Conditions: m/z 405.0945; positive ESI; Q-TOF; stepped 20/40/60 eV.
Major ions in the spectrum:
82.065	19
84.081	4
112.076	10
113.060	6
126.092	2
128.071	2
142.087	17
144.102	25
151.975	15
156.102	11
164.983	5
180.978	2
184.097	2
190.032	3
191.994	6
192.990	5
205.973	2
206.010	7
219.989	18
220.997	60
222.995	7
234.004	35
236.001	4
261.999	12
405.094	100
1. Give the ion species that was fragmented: [M+H]+
2. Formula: C19H20N2O4S2
3. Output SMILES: COC(=O)C1CCN(C(=O)COc2cc3sc(C)nc3c3sccc23)CC1
